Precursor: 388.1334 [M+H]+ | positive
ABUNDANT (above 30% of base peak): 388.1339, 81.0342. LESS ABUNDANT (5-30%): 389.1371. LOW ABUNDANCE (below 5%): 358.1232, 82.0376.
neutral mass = 387.1253
formula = C19H21N3O4S
fragments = 358.1232 C18H20N3O3S+, 81.0342 C5H5O+
groups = methoxy, thioether, benzene ring, furan
smiles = COc1cccc(-c2nnc(SCC3CCOCO3)n2Cc2ccco2)c1
name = 3-{[(1,3-dioxan-4-yl)methyl]sulfanyl}-4-[(furan-2-yl)methyl]-5-(3-methoxyphenyl)-4H-1,2,4-triazole
instrument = Bruker timsTOF Pro 2
collision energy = stepped 20/40/60 eV
ccs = 189.9
